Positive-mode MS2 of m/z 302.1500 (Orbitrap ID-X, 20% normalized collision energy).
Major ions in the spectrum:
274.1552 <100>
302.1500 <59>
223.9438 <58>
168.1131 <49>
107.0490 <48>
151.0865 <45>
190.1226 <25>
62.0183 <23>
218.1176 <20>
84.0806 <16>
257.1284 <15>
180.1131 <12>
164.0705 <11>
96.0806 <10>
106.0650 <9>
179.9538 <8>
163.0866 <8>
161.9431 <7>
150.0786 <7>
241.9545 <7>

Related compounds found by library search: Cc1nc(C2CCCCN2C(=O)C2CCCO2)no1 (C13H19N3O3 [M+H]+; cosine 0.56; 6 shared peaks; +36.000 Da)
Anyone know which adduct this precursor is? [M+H]+
neutral_monoisotopic_mass: 301.1426
Composition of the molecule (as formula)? C16H19N3O3
Neutral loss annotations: CO (carbon monoxide) to 274.1552; CH3NO (formamide (or NH3 + CO)) to 257.1284
Q: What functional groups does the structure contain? amide, benzene ring, piperidine
Annotation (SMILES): Nc1cc(C2CCN(C(=O)COc3ccccc3)CC2)no1
State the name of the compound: 1-[4-(5-AMINO-1,2-OXAZOL-3-YL)PIPERIDIN-1-YL]-2-PHENOXYETHAN-1-ONE
